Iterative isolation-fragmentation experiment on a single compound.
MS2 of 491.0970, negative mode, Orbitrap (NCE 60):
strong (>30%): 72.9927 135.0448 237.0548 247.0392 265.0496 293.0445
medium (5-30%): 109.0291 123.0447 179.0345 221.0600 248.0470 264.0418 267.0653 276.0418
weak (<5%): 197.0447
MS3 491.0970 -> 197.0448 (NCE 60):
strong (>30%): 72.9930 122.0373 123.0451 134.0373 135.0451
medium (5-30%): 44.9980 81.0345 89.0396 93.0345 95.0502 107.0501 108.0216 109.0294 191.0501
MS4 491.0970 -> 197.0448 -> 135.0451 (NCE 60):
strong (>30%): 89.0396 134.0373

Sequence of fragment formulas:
C26H19O10- -(C17H10O5)-> C9H9O5- -(CH2O3)-> C8H7O2-
Precursor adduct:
[M-H]-
Candidate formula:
C26H20O10
To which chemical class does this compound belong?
2-arylbenzofuran flavonoids
Library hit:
Salvianolic acid C
Connectivity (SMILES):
O=C(C=Cc1ccc(O)c2oc(-c3ccc(O)c(O)c3)cc12)OC(Cc1ccc(O)c(O)c1)C(=O)O
